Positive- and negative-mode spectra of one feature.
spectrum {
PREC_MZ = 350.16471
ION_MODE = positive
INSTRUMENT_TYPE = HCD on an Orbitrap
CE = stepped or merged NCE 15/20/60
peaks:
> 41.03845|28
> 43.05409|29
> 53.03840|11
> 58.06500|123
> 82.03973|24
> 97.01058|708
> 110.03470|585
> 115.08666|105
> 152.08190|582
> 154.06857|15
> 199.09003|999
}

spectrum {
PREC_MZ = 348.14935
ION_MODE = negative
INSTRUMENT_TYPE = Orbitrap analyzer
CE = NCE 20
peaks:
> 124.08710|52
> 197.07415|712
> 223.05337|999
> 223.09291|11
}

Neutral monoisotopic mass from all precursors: 349.1574 from 350.16471 as [M+H]+, 349.1566 from 348.14935 as [M-H]-.
{"formula": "C16H23N5O2S", "smiles": "CCCn1nccc1NC(=O)NC(CC)C(=O)NCc1cccs1"}
